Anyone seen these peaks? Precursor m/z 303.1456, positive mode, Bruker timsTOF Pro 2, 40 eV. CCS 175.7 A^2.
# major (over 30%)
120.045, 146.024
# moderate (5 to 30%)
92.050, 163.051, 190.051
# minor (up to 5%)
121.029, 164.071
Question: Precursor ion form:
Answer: [M+H]+
Question: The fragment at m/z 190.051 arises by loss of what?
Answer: C5H11N3
Question: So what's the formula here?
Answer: C15H18N4O3
Question: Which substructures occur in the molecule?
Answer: ester, urea, benzene ring, pyrazole
Question: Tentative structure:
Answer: Cc1cc(C)n(CCOC(=O)c2ccc(NC(N)=O)cc2)n1
